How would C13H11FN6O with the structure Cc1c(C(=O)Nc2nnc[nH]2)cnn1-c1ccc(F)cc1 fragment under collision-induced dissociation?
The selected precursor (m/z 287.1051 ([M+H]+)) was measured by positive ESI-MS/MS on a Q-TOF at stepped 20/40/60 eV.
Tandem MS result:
strong (>30%): 95.0307 [C6H4F+] 203.0604 [C11H8FN2O+] 287.1065 [C13H12FN6O+]
medium (5-30%): 74.0157 75.0224 [C6H3+] 95.0258 108.0352 109.0440 [C7H6F+] 136.0549 146.0435 148.0510 148.0557 169.0783 175.0660 [C10H8FN2+] 203.0684
weak (<5%): 85.0532 96.0425 155.0605 [C10H7N2+]
